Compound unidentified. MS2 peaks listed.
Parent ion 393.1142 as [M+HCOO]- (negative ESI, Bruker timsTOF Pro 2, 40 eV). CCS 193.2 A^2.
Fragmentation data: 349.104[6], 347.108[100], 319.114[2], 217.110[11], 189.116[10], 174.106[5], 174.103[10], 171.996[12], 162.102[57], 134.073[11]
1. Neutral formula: C17H18ClFN4O
2. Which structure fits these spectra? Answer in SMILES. c1c(F)cc(Cl)cc1C(=O)N1CCCC(c2n[nH]c(C3CC3)n2)C1
3. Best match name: 1-(3-chloro-5-fluorobenzoyl)-3-(5-cyclopropyl-1H-1,2,4-triazol-3-yl)piperidine
